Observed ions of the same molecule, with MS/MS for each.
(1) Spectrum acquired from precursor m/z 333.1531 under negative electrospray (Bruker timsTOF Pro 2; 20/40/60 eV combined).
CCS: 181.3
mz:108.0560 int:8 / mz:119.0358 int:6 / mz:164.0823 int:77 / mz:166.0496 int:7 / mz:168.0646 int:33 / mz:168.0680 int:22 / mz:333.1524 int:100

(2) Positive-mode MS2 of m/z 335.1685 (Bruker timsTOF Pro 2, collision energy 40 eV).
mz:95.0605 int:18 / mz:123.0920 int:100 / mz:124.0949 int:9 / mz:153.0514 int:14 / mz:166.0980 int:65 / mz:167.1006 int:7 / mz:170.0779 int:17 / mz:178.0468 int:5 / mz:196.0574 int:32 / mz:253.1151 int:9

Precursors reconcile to 334.1604 from 333.1531 as [M-H]-, 334.1612 from 335.1685 as [M+H]+.
{"formula": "C17H20F2N4O", "fragments": "from the [M-H]- precursor, 168.0646 C9H8F2N-, 166.0496 C9H6F2N-", "smiles": "Cc1cnn(CCCNC(=O)N2CCc3c(F)cc(F)cc3C2)c1"}
